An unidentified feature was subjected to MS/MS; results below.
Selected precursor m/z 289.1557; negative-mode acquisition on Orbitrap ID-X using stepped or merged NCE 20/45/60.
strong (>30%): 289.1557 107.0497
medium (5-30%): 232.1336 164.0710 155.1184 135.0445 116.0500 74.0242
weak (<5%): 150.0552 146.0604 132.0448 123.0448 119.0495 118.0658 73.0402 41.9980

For [M-H]- the neutral molecule weighs 289.1557 + 1.0073 = 290.1630.
Against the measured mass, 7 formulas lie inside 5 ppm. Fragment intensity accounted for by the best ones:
C16H22N2O3 -0.2 ppm, 100%
C9H22N8OS -2.6 ppm, 60%
C10H23N6O2P +3.3 ppm, 86%
C13H23FN2O4 -4.2 ppm, 61%
The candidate C16H22N2O3 wins on explained fragment intensity; error -0.2 ppm, RDBE 7.
My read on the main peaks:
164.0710 C9H10NO2-, loss of C7H11NO
155.1184 C8H15N2O-, loss of C8H6O2
135.0445 C8H7O2-, loss of C8H14N2O
116.0500 C8H6N-, loss of C8H15NO3
107.0497 C7H7O-, loss of C9H14N2O2
Interpreted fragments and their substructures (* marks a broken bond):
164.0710 *CNC(=O)c1cc(C)ccc1O
155.1184 *NCC(=O)NC1CCCCC1
135.0445 *C(=O)c1cc(C)ccc1O
107.0497 *c1cc(C)ccc1O
Note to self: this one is Cc1ccc(O)c(C(=O)NCC(=O)NC2CCCCC2)c1, C16H22N2O3.
